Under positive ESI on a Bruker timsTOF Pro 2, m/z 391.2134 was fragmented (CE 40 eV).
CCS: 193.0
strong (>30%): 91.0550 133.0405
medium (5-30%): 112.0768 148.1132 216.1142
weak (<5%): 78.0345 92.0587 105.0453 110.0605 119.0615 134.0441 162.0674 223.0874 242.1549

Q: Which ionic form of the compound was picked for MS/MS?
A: [M+H]+
Q: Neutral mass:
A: 390.2056
Q: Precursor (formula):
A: C23H27N4O2+
Q: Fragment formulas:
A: 148.1132 C10H14N+; 133.0405 C7H5N2O+; 91.0550 C7H7+
Q: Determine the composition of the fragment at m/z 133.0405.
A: C7H5N2O+
Q: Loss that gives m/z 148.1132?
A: C13H13N3O2
Q: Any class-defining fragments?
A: 91.0550 = benzyl/tropylium
Q: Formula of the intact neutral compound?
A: C23H26N4O2
Q: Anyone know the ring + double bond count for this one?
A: 13
Q: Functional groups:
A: amide; nitrile; benzene ring; piperidine
Q: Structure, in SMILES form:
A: Cn1cc(C#N)cc1C(=O)N1CCC(C(=O)N(Cc2ccccc2)C2CC2)CC1
